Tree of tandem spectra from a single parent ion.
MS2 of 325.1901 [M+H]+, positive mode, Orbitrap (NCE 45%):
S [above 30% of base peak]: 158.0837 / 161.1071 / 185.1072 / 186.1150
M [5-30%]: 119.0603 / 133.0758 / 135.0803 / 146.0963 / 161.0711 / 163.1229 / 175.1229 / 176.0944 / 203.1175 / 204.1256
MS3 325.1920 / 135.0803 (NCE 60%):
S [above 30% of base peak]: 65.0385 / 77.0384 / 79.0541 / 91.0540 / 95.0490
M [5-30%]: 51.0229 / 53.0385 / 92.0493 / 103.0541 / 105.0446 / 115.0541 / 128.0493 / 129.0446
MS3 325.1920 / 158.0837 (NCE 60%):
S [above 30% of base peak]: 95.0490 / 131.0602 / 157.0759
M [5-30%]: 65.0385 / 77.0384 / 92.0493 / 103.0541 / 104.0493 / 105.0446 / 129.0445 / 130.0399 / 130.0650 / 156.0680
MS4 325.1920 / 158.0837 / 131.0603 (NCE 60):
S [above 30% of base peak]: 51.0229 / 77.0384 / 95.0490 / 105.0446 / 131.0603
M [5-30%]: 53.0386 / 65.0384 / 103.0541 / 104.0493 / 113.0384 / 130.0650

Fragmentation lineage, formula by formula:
C20H25N2O2+, minus C11H14N2O gives C9H11O+
C20H25N2O2+, minus C10H15O2 gives C10H10N2+, minus C2H3 gives C8H7N2+
Q: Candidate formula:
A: C20H24N2O2
Q: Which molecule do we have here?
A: 2-(2,3-dimethylphenoxy)-N-(2-pyrrolidin-1-ylphenyl)acetamide
Q: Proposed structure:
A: Cc1cccc(OCC(=O)Nc2ccccc2N2CCCC2)c1C
